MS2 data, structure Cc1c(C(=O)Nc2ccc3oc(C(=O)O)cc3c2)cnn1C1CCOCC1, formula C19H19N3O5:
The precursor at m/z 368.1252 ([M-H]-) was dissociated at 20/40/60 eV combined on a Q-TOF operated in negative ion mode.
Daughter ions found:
dominant (over 30%)	324.135 [C18H18N3O3-]
intermediate (5 to 30%)	158.025 [C9H4NO2-], 132.046 [C8H6NO-], 131.038 [C8H5NO-]
minor (up to 5%)	240.078 [C13H10N3O2-], 165.103 [C9H13N2O-], 81.046 [C4H5N2-]
